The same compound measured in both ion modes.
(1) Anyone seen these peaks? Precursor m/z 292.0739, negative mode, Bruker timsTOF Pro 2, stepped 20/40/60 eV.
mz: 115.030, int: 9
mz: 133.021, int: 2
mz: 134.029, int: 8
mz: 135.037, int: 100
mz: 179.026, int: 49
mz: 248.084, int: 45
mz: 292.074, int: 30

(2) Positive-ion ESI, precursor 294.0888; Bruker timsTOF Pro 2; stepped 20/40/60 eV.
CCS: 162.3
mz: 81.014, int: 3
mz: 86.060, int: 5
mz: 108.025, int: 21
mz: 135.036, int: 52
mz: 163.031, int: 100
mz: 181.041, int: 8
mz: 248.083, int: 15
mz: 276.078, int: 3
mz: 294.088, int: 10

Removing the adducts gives 293.0812 from 292.0739 as [M-H]-; 293.0815 from 294.0888 as [M+H]+.
1. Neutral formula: C13H12FN3O4
2. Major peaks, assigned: from the [M+H]+ precursor, 248.083 C12H11FN3O2+; 163.031 C8H4FN2O+; 135.036 C7H4FN2+; 86.060 C4H8NO+
3. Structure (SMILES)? O=C(O)C1COCCN1C(=O)c1cc(F)cc2[nH]cnc12
